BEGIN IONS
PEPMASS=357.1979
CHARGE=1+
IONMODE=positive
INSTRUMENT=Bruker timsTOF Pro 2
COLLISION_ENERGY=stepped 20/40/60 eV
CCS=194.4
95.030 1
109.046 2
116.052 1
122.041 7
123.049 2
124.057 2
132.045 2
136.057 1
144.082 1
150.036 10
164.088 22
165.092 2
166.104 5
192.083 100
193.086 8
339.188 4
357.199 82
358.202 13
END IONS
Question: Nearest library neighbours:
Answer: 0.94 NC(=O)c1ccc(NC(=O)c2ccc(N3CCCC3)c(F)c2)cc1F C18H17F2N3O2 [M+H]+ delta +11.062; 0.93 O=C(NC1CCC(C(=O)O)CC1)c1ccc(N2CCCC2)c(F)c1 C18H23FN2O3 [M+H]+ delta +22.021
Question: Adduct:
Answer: [M+H]+
Question: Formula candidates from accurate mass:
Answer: C16H28F4N2S (-0.9 ppm), C18H26F2N2O3 (-1.5 ppm), C21H25FN2O2 (+1.7 ppm), C15H30ClFN2O4 (+7.9 ppm); 51 CHNOPSFCl formulas within 10 ppm
Question: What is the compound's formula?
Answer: C21H25FN2O2
Question: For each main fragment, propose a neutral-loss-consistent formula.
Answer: 192.083 C11H11FNO+, 166.104 C10H13FN+, 164.088 C10H11FN+, 150.036 C8H5FNO+, 122.041 C7H5FN+
Question: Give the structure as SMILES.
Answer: O=C(Nc1ccc(CCCCO)cc1)c1ccc(N2CCCC2)c(F)c1
